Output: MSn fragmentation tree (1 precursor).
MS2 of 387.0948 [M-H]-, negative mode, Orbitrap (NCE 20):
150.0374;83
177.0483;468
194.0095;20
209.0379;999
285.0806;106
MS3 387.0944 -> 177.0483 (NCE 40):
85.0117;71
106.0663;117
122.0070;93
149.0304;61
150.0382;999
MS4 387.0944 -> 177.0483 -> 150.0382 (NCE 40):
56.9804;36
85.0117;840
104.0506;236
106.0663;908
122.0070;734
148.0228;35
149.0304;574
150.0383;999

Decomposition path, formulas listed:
C18H19N4O2S2- -(C9H10N2O2S)-> C9H9N2S- -(CHN)-> C8H8NS-
Q: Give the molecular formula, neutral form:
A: C18H20N4O2S2
Q: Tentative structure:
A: c1(=O)cc(C)[nH]c(SC(CC)C(=O)Nc2sc3c(c2C#N)CCCC3)n1
